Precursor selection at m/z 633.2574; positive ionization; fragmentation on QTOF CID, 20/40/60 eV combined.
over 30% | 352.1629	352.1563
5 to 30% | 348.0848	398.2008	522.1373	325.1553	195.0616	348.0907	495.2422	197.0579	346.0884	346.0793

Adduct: [2M+Na]+
Formula: C13H18F3N3O2
Groups: alcohol, urea, pyridine, trifluoromethyl
Smiles: CC(C)(C)C(CO)NC(=O)Nc1ccc(C(F)(F)F)nc1
